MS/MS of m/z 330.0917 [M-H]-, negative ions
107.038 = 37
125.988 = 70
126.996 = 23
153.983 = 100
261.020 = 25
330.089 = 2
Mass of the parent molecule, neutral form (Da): 331.0975
Formula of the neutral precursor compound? C18H18ClNO3
Which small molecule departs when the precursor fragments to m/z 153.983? C11H14NO
Groups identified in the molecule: amide, phenol, benzene ring, aryl chloride
Compound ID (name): 3-chloro-N-[4-(cyclopentyloxy)phenyl]-4-hydroxybenzamide
Top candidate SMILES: O=C(Nc1ccc(OC2CCCC2)cc1)c1ccc(O)c(Cl)c1
MS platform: Bruker timsTOF Pro 2
Which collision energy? 40 eV
CCS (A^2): 191.1
